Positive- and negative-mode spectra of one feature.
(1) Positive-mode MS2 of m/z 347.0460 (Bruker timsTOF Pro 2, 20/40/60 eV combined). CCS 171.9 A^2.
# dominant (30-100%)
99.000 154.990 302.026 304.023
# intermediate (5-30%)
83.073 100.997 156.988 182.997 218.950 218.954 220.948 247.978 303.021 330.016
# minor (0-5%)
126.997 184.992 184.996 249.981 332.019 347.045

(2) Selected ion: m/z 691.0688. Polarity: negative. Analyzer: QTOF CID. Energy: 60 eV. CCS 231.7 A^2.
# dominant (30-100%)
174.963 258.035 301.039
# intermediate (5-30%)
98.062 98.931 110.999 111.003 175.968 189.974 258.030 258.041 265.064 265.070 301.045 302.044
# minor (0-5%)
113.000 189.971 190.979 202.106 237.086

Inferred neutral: 346.0387 from 347.0460 as [M+H]+; 346.0380 from 691.0688 as [2M-H]-
{"formula": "C13H15ClN2O5S", "fragments": "from the [2M-H]- precursor, 174.963 C6H4ClO2S-, 110.999 C6H4Cl-, 98.062 C5H8NO-", "smiles": "c1cc(C(=O)O)cc(Cl)c1S(=O)(=O)N1CCCC(C(N)=O)C1", "name": "4-[(3-carbamoylpiperidin-1-yl)sulfonyl]-3-chlorobenzoic acid"}
